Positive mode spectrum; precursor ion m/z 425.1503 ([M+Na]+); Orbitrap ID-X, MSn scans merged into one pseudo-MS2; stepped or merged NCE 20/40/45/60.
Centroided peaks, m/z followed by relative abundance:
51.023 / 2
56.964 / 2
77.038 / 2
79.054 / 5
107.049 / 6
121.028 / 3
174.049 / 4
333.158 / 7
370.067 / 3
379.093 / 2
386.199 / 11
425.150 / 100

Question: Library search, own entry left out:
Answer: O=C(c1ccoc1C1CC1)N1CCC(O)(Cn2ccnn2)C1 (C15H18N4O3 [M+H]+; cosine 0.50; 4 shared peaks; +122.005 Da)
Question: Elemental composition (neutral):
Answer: C21H26N2O4S
Question: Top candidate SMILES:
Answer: CCCCOc1ccc(C(=O)Nc2cc(N3CCCS3(=O)=O)ccc2C)cc1
